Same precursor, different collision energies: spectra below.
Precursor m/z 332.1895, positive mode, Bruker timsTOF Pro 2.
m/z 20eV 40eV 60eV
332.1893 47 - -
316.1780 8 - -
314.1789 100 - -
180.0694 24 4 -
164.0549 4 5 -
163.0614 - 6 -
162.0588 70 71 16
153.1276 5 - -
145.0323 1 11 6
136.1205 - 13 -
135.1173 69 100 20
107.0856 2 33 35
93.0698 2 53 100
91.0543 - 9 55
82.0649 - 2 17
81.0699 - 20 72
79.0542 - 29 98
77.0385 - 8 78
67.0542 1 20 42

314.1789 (C16H28NO3S+) dominates at low energy and 93.0698 (C7H9+) at high energy.
Question: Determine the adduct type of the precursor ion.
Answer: [M+H]+
Question: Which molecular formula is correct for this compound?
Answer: C16H29NO4S
Question: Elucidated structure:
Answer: C1(O)(CNC(=O)CCCC2CCCCC2)CCS(=O)(=O)CC1
